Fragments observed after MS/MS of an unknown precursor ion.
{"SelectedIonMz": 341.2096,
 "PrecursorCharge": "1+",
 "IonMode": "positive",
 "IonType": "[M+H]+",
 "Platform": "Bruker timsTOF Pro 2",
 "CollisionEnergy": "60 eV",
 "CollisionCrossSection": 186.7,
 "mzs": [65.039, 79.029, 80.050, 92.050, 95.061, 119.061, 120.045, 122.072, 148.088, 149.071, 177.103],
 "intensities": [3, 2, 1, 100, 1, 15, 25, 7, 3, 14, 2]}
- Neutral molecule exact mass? 340.2012
- Give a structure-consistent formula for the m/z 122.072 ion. C6H8N3+
- What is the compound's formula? C18H24N6O
- Groups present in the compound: amide; tertiary amine; aniline nitrogen; pyridine; piperazine; pyrimidine
- Proposed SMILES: Cc1cccc(C(=O)NCCCN2CCN(c3ncccn3)CC2)n1
- Compound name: 6-methyl-N-{3-[4-(pyrimidin-2-yl)piperazin-1-yl]propyl}pyridine-2-carboxamide
